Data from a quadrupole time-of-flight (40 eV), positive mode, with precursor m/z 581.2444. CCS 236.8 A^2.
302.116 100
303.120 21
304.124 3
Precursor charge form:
[2M+Na]+
Which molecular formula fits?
C15H18FNO3
Parent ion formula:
C30H36F2N2NaO6+
Fragment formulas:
302.116 C15H18FNNaO3+
